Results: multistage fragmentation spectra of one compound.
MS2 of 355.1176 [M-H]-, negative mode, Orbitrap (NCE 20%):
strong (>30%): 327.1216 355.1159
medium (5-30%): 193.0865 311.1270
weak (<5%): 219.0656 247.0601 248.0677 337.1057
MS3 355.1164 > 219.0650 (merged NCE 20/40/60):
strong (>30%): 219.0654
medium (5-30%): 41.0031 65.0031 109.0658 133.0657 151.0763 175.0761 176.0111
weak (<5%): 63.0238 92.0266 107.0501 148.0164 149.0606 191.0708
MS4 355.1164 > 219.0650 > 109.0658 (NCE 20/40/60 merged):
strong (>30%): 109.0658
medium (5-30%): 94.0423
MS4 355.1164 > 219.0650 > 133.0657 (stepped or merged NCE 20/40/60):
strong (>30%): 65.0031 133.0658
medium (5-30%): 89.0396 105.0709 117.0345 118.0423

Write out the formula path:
C20H19O6- -(C8H8O2)-> C12H11O4- -(C5H2O3)-> C7H9O-
C20H19O6- -(C8H8O2)-> C12H11O4- -(C3H2O3)-> C9H9O-
Formula: C20H20O6
Class: Flavans
Smiles: CC(C)=CCc1c(O)cc(O)c2c1OC(c1ccc(O)cc1)C(O)C2=O
Name: (2S,3S)-3,5,7-Trihydroxy-2-(4-hydroxyphenyl)-8-(3-methylbut-2-enyl)-2,3-dihydrochromen-4-one
